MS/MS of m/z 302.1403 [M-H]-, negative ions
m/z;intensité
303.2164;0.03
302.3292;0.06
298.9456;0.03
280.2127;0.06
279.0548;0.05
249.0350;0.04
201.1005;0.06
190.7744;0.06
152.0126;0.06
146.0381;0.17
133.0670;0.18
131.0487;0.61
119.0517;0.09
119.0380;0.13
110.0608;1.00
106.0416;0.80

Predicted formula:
C17H21NO4
Any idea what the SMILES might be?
C(=O)(O)C(CNC(=O)C1CC=CC1)Cc1ccccc1OC
Instrument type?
Bruker timsTOF Pro 2
Energy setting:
60 eV
Collision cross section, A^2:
249.6
